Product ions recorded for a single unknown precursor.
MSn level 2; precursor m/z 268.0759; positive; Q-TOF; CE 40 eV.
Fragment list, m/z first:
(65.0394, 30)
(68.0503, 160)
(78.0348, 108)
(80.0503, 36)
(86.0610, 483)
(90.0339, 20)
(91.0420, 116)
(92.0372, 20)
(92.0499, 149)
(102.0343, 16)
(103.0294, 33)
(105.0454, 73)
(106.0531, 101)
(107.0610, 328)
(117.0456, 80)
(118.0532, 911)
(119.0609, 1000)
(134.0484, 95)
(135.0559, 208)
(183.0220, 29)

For [M+H]+ the neutral molecule weighs 268.0759 - 1.0073 = 267.0686.
Elemental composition C11H13N3O3S (+3.2 ppm, RDBE 7), picked from 29 formulas within 10 ppm.
So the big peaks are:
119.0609 C7H7N2+, loss of C4H7NO3S
118.0532 C7H6N2+, loss of C4H8NO3S
92.0499 C6H6N+, loss of C5H8N2O3S
86.0610 C4H8NO+, loss of C7H6N2O2S
68.0503 C4H6N+, loss of C7H8N2O3S
Putative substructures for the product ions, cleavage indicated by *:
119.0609 *c1cnc(C)c(C#N)c1
118.0532 *c1cnc(C)c(C#N)c1
92.0499 *c1cnc(C)c(*)c1
86.0610 *N1CCC(O)C1
ID: Cc1ncc(S(=O)(=O)N2CCC(O)C2)cc1C#N  FORMULA: C11H13N3O3S
